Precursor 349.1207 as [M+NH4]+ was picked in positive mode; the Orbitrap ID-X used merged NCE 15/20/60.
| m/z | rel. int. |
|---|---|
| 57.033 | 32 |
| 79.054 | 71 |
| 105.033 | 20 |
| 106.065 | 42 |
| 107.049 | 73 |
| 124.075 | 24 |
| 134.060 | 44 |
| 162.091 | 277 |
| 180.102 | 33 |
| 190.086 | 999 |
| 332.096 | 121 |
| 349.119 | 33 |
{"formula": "C17H17NO4S", "smiles": "CCC(=O)Nc1cc(C(=O)OCC(=O)c2cccs2)ccc1C"}
